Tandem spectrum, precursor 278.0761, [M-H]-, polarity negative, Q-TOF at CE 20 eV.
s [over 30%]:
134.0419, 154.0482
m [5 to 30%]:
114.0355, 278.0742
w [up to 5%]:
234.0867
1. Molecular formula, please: C10H12F3N3O3
2. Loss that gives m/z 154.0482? C5H4N2O2
3. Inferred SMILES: CC(CC(=O)Nc1ccn(CC(=O)O)n1)C(F)(F)F
